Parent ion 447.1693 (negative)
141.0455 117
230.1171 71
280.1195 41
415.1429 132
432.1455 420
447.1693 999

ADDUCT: [M-H]-
FORMULA: C24H25ClN6O
FRAGMENTS: 432.1455 C23H21ClN6O-; 415.1429 C23H20ClN6-; 280.1195 C15H14N5O-
CLASS: Organoheterocyclic compounds > Piperidines > Phenylpiperidines
SMILES: COc1cc(N2CCC(N)CC2)ccc1Nc1ncc(Cl)c(-c2c[nH]c3ccccc23)n1
INSTRUMENT: Orbitrap ID-X, MSn scans merged into one pseudo-MS2
COLLISION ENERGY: stepped or merged NCE 20/40/45/60
